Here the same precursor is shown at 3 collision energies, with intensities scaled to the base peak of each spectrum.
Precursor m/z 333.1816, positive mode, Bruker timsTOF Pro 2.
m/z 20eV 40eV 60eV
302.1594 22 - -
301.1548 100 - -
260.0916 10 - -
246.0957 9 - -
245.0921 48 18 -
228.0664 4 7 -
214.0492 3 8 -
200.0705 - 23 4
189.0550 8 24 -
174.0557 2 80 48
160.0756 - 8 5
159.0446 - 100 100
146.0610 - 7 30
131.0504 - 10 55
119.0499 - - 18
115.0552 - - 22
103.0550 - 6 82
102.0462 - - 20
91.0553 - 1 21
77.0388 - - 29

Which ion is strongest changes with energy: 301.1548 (C17H21N2O3+) at the low end, 159.0446 (C10H7O2+) at the high end.
Adduct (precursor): [M+H]+. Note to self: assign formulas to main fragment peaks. 301.1548 C17H21N2O3+, 245.0921 C13H13N2O3+, 200.0705 C12H10NO2+, 189.0550 C11H9O3+, 174.0557 C10H8NO2+, 159.0446 C10H7O2+, 146.0610 C9H8NO+, 131.0504 C9H7O+. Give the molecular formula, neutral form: C18H24N2O4. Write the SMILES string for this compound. COCc1c(C(=O)N(C)CC(=O)NC(C)(C)C)oc2ccccc12. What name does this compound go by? N-tert-butyl-2-{1-[3-(methoxymethyl)-1-benzofuran-2-yl]-N-methylformamido}acetamide.
